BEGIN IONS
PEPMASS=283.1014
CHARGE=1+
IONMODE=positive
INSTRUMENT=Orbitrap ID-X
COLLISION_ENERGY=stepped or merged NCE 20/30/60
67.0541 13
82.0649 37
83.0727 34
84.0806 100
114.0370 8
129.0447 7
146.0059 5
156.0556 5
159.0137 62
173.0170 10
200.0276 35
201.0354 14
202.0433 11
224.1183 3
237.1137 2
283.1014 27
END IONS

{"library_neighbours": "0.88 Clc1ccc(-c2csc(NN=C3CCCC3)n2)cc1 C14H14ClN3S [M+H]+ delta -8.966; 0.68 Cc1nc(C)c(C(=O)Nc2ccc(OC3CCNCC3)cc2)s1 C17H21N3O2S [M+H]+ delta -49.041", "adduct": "[M+H]+", "neutral_mass": "282.0939", "candidate_formulas": "C9H13F3N4O3 (+0.5 ppm), C15H14N4S (+0.7 ppm), C12H15FN4OS (-3.3 ppm); 16 CHNOPSFCl formulas within 5 ppm", "formula": "C15H14N4S", "fragments": "159.0137 C9H5NS+, 84.0806 C5H10N+, 82.0649 C5H8N+", "name": "Remodelin", "smiles": "N#Cc1ccc(-c2csc(NN=C3CCCC3)n2)cc1"}
